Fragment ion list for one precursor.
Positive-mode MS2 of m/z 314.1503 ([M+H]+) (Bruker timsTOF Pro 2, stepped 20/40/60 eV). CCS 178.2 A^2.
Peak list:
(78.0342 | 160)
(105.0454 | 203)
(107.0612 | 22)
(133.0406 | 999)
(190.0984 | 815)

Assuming [M+H]+, subtracting the adduct gives 314.1503 - 1.0073 = 313.1430 Da for the neutral.
Taking C17H19N3O3 from the 35 candidates at 10 ppm (+1.2 ppm error, RDBE 10).
Going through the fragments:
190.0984 C10H12N3O+, loss of C7H8O2
133.0406 C7H5N2O+, loss of C10H15NO2
105.0454 C6H5N2+, loss of C11H15NO3
78.0342 C5H4N+, loss of C12H16N2O3
Fragment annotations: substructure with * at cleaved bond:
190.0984 *CC(C)NC(=O)c1cc(C#N)cn1C
133.0406 *C(=O)c1cc(C#N)cn1C
105.0454 *c1cc(C#N)cn1C
78.0342 *c1cc(*)n(C)c1
ID: COc1ccccc1OCC(C)NC(=O)c1cc(C#N)cn1C  FORMULA: C17H19N3O3
